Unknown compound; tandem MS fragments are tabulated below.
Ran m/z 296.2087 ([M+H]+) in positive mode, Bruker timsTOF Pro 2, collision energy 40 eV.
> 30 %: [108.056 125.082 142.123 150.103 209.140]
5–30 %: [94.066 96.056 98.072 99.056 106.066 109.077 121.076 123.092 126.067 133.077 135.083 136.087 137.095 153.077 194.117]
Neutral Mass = 295.2008
Neutral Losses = C4H9NO (morpholine) to 209.140
Formula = C14H25N5O2
Smiles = CNC(=O)Cn1cc(NCC(C)(C)N2CCOCC2)cn1
